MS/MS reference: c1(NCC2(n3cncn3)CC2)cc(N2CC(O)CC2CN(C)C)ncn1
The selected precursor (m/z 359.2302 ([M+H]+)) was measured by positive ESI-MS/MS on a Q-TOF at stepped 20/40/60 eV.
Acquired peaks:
```
peak_mz:314.173 | height:100,
peak_mz:359.232 | height:92,
peak_mz:193.109 | height:19,
peak_mz:287.162 | height:14,
peak_mz:166.098 | height:13,
peak_mz:245.140 | height:8,
peak_mz:217.109 | height:7,
peak_mz:218.109 | height:5
```
Ion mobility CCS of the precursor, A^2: 183.5
